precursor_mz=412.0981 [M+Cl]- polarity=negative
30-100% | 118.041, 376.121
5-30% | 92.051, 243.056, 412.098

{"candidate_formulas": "C12H26ClF2N5S2 (+0.2 ppm), C20H16FN5O2 (-0.3 ppm), C20H24FNOS2 (+1.0 ppm), C12H28NO8PS (+3.6 ppm); 52 CHNOPSFCl formulas within 5 ppm", "formula": "C20H16FN5O2", "fragments": "376.121 C20H15FN5O2-; 118.041 C6H4N3-", "rdbe": "15", "smiles": "O=C(Cn1nnc2ccccc21)NCc1ccc(Oc2cccnc2)c(F)c1", "instrument": "Orbitrap ID-X, MSn scans merged into one pseudo-MS2", "collision_energy": "NCE 15/20/40/60 merged"}
